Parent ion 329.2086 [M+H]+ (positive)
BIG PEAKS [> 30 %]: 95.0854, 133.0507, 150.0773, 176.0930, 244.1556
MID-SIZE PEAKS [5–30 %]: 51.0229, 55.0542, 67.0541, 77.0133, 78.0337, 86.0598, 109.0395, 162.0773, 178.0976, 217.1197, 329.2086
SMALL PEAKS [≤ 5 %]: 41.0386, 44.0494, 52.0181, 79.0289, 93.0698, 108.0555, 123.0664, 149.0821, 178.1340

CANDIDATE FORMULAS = C9H26ClFN10 (-0.4 ppm), C17H24N6O (+0.5 ppm), C16H28F4O2 (-3.7 ppm), C12H24F4N6 (+4.5 ppm); 12 CHNOPSFCl formulas within 5 ppm
FORMULA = C17H24N6O
PRECURSOR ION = C17H25N6O+
FRAGMENTS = 244.1556 C13H18N5+, 150.0773 C6H8N5+, 133.0507 C6H5N4+
GROUPS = amide, piperazine, pyrazole, pyrimidine
SMILES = CC(=O)N1CCN(c2ncnc3c2cnn3C)CC12CCCCC2
INSTRUMENT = Orbitrap ID-X, MSn scans merged into one pseudo-MS2
COLLISION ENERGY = merged NCE 20/40/45/60
